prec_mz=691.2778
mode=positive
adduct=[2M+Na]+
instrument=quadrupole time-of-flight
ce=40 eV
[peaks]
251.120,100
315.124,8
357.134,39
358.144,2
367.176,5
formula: C16H19FN4O3
